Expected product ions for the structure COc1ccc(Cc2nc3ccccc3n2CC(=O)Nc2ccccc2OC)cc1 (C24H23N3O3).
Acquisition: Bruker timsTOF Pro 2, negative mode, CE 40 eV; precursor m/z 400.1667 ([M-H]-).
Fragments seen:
s (> 30 %): 221.073	236.096	262.076
m (5–30 %): 107.038	130.053	134.025	234.080	277.099
w (≤ 5 %): 233.072
Ion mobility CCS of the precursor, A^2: 197.8
